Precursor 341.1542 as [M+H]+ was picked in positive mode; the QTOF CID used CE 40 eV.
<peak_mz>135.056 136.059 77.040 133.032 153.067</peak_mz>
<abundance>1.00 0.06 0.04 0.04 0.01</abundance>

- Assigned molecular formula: C16H24N2O4S
- Which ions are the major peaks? 135.056 C7H7N2O+; 133.032 C5H9O2S+
- Functional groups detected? ester; sulfone; pyrazole
- Deduced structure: CC(C)(C)n1nc(C(=O)OC2CCCS(=O)(=O)C2)cc1C1CC1
